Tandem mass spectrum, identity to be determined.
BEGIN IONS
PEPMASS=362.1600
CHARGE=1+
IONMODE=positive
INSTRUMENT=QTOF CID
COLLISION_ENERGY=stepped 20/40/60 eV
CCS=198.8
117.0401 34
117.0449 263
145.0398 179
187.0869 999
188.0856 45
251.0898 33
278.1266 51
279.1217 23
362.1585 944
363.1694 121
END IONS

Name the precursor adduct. [M+Na]+
Which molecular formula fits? C18H21N5O2
Translate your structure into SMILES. Cc1nc(C2CCCN2C(=O)c2ccc3c(c2)ncn3C(C)C)no1
